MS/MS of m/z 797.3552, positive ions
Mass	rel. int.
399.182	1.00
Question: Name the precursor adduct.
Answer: [2M+H]+
Question: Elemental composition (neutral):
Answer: C24H22N4O2
Question: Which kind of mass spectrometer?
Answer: Bruker timsTOF Pro 2
Question: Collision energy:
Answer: 20 eV
Question: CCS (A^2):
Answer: 276.4
